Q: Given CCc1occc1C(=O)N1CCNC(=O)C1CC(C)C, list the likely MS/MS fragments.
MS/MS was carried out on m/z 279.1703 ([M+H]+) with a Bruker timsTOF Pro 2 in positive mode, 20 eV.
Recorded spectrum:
│ Peak m/z │ Abund │ Annotation │
│ 123.0444 │ 12 │ C7H7O2+ │
│ 166.0869 │ 100 │ C9H12NO2+ │
│ 251.1759 │ 28 │ C14H23N2O2+ │
│ 279.1712 │ 3 │ C15H23N2O3+ │
CCS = 164.3
